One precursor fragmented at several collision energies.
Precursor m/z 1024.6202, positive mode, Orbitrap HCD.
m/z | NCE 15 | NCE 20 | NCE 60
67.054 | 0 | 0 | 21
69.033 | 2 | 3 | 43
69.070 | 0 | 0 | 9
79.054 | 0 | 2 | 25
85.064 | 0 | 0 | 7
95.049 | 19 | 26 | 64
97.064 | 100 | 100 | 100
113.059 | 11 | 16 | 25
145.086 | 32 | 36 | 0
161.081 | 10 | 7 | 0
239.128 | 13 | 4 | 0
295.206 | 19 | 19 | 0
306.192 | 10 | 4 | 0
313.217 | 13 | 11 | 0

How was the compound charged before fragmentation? [M+NH4]+
Exercise: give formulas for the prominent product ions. 313.217 C21H29O2+, 239.128 C13H19O4+, 161.081 C7H13O4+, 145.086 C7H13O3+, 113.059 C6H9O2+, 97.064 C6H9O+, 95.049 C6H7O+, 79.054 C6H7+
Q: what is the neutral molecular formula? C54H86O17
Assign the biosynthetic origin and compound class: Terpenoids; Steroids; Pregnane steroids
Proposed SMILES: CC=C(C)C(=O)OC1CC2C(CC=C3CC(OC4CC(OC)C(OC5CC(OC)C(OC6CC(OC)C(OC7CC(OC)C(O)C(C)O7)C(C)O6)C(C)O5)C(C)O4)CCC32C)C2(O)CCC(C(C)=O)C12C
